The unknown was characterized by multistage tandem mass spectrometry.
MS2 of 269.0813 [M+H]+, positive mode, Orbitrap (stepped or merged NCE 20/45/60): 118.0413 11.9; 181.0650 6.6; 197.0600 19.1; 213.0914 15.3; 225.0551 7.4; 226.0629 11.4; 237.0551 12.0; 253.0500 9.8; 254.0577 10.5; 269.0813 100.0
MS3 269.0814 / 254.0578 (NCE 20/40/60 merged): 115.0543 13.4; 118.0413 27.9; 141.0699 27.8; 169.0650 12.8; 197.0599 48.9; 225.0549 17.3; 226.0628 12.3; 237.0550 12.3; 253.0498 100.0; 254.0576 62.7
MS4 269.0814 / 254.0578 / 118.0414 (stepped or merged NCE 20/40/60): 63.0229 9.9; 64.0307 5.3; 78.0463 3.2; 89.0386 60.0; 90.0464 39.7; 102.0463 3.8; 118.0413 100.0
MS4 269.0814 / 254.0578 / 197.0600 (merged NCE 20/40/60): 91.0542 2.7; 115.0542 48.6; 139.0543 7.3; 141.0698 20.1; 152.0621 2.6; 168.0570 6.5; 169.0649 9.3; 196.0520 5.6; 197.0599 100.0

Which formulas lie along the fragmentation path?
C16H13O4+, minus CH3 gives C15H10O4+, minus C7H4O3 gives C8H6O+
- Molecular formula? C16H12O4
- Identify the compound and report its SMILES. COc1ccc(-c2coc3cc(O)ccc3c2=O)cc1
- Which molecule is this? formononetin
